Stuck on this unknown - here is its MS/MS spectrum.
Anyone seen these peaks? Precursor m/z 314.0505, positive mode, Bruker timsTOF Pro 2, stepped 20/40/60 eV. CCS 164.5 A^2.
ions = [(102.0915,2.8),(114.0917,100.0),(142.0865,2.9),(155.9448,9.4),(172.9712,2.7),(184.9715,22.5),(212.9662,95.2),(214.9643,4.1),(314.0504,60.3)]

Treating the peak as [M+H]+ leaves a neutral of 314.0505 - 1.0073 = 313.0432 Da.
The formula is C12H16BrN3O2 (+2.0 ppm, RDBE 6).
What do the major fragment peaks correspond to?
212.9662 C7H6BrN2O+, loss of C5H11NO
184.9715 C6H6BrN2+, loss of C6H11NO2
155.9448 C5H3BrN+, loss of C7H14N2O2
114.0917 C6H12NO+, loss of C6H5BrN2O
Fragment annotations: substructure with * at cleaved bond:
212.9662 *CC(=O)Nc1ccc(Br)cn1
155.9448 *c1ccc(Br)cn1
114.0917 *CN1CCOCC1C
What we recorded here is N-(5-bromopyridin-2-yl)-2-(3-methylmorpholin-4-yl)acetamide, with formula C12H16BrN3O2 and SMILES CC1COCCN1CC(=O)Nc1ccc(Br)cn1.
